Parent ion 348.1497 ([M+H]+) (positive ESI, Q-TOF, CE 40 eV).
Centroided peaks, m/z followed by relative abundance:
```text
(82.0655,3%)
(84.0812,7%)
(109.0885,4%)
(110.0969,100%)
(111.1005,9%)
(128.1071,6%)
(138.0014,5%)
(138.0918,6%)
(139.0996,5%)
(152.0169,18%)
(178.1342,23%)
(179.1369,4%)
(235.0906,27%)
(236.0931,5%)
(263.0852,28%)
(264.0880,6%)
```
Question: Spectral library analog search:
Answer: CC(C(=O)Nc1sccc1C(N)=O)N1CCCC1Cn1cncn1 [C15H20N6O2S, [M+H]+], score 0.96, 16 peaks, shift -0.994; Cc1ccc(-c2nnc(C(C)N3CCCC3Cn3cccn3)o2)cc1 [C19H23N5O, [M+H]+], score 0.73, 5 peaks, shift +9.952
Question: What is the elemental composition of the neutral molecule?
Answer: C16H21N5O2S
Question: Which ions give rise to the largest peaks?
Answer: 263.0852 C13H15N2O2S+; 235.0906 C12H15N2OS+; 178.1342 C10H16N3+; 152.0169 C7H6NOS+; 110.0969 C7H12N+
Question: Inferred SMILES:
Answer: CC(C(=O)Nc1sccc1C(N)=O)N1CCCC1Cn1cccn1
